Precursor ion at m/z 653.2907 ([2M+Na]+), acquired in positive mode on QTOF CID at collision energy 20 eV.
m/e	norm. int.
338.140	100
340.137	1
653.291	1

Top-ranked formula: C15H25NO4S
Major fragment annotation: 338.140 C15H25NNaO4S+
